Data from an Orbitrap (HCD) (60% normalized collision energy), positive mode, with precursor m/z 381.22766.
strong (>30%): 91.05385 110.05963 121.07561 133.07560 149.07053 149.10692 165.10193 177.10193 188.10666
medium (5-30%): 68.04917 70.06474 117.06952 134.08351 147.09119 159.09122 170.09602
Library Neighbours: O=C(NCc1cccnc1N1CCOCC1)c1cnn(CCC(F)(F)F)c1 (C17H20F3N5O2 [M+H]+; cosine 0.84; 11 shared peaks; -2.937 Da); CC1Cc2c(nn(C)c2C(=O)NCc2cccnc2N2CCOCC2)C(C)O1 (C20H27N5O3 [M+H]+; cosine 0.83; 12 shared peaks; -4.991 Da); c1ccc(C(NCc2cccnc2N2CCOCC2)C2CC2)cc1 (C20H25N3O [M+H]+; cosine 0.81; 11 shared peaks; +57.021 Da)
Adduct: [M+H]+
Neutral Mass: 380.2212
Candidate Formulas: C19H32ClF3N2 (-0.6 ppm), C14H29F5N4O2 (-1.8 ppm), C22H28N4O2 (-2.2 ppm); 24 CHNOPSFCl formulas within 5 ppm
Formula: C22H28N4O2
Smiles: O=C(NCc1cccnc1N1CCOCC1)N1CCCC1Cc1ccccc1
